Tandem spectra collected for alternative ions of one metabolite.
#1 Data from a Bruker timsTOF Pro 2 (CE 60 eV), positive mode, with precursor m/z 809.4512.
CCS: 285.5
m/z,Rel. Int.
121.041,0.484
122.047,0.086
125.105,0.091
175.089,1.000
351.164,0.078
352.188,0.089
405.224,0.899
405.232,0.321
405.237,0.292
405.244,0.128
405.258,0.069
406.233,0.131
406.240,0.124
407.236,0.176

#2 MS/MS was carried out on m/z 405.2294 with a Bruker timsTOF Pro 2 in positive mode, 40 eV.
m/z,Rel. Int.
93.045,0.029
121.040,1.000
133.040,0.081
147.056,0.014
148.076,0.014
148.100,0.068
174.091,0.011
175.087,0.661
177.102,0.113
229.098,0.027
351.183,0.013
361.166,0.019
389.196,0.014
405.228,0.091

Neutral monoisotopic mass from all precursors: 404.2220 from 809.4512 as [2M+H]+; 404.2221 from 405.2294 as [M+H]+.
1. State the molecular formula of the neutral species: C24H28N4O2
2. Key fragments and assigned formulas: from the [2M+H]+ precursor, 175.089 C10H11N2O+; 121.041 C6H5N2O+
3. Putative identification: N-(cyclopropylmethyl)-5-[4-(5-methoxy-1H-indol-3-yl)piperidine-1-carbonyl]pyridin-2-amine
4. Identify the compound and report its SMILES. C1CC1CNc1ccc(C(=O)N2CCC(c3c[nH]c4ccc(OC)cc34)CC2)cn1
